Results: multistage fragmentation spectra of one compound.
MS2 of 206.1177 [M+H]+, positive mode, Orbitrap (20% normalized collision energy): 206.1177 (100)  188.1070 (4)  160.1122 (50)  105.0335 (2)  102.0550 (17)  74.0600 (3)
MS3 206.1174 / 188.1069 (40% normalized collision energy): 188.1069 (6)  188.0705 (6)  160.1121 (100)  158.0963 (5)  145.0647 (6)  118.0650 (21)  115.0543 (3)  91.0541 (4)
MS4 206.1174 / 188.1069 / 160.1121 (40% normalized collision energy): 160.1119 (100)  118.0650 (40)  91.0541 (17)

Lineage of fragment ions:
C12H16NO2+, minus H2O gives C12H14NO+, minus CO gives C11H14N+
formula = C12H15NO2
smiles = CC(C(=O)O)N1CCc2ccccc2C1
